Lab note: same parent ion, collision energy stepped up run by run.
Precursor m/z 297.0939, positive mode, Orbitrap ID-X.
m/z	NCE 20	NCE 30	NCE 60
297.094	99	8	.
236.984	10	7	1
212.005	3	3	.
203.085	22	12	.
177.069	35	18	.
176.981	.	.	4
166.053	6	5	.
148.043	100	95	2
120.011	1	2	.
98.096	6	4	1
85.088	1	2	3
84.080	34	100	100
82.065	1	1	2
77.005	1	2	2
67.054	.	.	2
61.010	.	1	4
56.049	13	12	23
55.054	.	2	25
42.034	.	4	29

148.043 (C5H10NO2S+) dominates at low energy and 84.080 (C5H10N+) at high energy.
adduct	[M+H]+
fragments	203.085 C8H15N2O2S+; 177.069 C6H13N2O2S+; 148.043 C5H10NO2S+; 84.080 C5H10N+; 56.049 C3H6N+; 55.054 C4H7+; 42.034 C2H4N+
formula	C10H20N2O4S2
smiles	CCS(=O)(=O)C1CN(S(=O)(=O)N2CCCCC2)C1
